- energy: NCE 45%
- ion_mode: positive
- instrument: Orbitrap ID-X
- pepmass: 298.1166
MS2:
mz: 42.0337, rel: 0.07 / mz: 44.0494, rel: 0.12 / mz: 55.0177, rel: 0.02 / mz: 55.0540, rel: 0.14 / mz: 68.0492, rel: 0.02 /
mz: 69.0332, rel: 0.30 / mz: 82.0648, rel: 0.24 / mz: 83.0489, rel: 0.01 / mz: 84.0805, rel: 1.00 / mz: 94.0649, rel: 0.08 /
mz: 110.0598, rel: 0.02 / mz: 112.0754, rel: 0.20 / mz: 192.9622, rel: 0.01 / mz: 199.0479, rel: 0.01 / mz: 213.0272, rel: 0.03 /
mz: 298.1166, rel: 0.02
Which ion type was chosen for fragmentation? [M+H]+
Give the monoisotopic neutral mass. 297.1089
Parent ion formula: C14H15F3N3O+
Exercise: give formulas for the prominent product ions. 84.0805 C5H10N+, 82.0648 C5H8N+, 55.0540 C4H7+
Which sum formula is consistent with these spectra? C14H14F3N3O
Rings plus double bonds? 8
Notes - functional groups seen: tertiary amine; benzene ring; pyrrolidine; trifluoromethyl
Putative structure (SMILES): CN1CCC(c2nc(-c3cccc(C(F)(F)F)c3)no2)C1
